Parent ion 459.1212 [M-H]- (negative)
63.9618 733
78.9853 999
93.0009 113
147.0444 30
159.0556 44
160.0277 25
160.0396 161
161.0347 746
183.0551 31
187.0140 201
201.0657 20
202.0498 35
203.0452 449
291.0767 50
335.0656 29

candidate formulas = C16H26ClF5O7 (-0.5 ppm), C22H21FN2O8 (+0.6 ppm), C19H22F2N2O9 (-1.9 ppm), C22H24N2O7S (-4.2 ppm); 177 CHNOPSFCl formulas within 5 ppm
formula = C22H24N2O7S
fragments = 203.0452 C10H7N2O3-; 187.0140 C9H3N2O3-; 161.0347 C8H5N2O2-; 78.9853 CH3O2S-; 63.9618 O2S-
rdbe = 12
class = Isoindoles and derivatives / Isoindolines
smiles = CC(=O)Nc1cccc2c1C(=O)N(C(CS(C)(=O)=O)c1ccc(OC)c(OCC)c1)C2=O
name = Apremilast
instrument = Orbitrap ID-X
collision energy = 60% (normalized)
